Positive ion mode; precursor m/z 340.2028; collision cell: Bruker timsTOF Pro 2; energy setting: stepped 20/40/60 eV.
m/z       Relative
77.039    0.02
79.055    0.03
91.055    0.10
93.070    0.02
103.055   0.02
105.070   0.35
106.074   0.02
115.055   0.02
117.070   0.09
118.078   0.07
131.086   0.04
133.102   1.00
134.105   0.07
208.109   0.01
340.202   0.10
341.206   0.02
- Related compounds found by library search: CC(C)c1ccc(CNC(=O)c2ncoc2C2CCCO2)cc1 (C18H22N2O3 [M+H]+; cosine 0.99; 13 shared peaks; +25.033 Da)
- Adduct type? [M+H]+
- Neutral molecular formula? C20H25N3O2
- Assign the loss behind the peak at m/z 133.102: C10H13N3O2
- Chemical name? 4-(4-{[4-(propan-2-yl)phenyl]methyl}piperazine-1-carbonyl)-1,2-dihydropyridin-2-one
- Propose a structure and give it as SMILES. c1(=O)cc(C(=O)N2CCN(Cc3ccc(C(C)C)cc3)CC2)cc[nH]1
